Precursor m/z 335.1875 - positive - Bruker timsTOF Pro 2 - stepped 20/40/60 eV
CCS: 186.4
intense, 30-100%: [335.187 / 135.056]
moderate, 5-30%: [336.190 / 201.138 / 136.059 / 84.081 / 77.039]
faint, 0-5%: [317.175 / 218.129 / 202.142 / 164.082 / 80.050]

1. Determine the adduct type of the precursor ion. [M+H]+
2. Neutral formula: C20H22N4O
3. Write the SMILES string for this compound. O=C(c1n[nH]c2c1CCC2)N1CCC(c2c[nH]c3ccccc23)CC1
